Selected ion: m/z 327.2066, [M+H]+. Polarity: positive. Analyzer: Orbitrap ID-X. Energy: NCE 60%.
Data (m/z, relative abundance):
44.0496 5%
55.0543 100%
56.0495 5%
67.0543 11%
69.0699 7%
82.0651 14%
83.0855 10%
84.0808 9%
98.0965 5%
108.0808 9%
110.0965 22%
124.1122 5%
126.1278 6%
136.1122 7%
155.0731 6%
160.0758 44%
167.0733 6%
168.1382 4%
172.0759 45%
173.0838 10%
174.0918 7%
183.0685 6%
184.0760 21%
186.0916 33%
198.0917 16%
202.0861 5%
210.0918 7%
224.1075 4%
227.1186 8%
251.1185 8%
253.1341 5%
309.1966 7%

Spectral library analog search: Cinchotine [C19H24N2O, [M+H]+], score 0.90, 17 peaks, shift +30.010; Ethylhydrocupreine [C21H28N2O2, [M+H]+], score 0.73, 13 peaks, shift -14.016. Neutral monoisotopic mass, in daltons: 326.1994. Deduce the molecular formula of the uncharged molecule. C20H26N2O2. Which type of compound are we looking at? Cinchona alkaloids. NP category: Alkaloids > Tryptophan alkaloids. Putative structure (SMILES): CCC1CN2CCC1CC2C(O)c1ccnc2ccc(OC)cc12. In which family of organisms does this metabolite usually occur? Rubiaceae.
